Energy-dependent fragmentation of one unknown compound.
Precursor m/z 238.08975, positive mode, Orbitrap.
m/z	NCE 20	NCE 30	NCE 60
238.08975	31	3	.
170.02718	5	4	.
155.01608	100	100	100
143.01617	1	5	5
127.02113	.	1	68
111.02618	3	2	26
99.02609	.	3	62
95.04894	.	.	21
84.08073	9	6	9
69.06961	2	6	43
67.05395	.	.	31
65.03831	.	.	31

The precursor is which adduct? [M+H]+
Major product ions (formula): 155.01608 C7H7O2S+, 127.02113 C6H7OS+, 111.02618 C6H7S+, 99.02609 C5H7S+, 69.06961 C5H9+, 67.05395 C5H7+, 65.03831 C5H5+
Molecular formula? C12H15NO2S
Top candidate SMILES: O=C(O)c1cc2c(s1)CN(C1CCCC1)C2
